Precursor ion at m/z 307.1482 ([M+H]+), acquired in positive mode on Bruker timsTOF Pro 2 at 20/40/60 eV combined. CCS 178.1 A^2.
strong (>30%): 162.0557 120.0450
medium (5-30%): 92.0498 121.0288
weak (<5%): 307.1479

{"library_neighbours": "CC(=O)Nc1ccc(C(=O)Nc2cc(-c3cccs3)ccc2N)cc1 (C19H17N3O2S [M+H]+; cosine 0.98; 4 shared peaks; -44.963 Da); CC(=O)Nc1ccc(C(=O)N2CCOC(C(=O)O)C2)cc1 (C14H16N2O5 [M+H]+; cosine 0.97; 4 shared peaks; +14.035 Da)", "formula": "C16H22N2O2S", "groups": "amide, thioether, benzene ring", "smiles": "CCSC1CCCC1NC(=O)c1ccc(NC(C)=O)cc1"}
